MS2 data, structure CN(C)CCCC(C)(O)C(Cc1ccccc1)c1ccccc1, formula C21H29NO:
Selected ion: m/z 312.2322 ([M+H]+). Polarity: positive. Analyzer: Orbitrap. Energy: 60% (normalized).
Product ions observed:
91.054 100
105.070 32
131.086 31
58.065 18
129.070 12
167.086 11
181.101 10
166.078 9
69.070 9
117.070 8
103.054 7
84.081 6
145.101 4
143.086 4
165.070 4
115.054 3
41.039 2
128.062 2
46.065 2
179.086 2
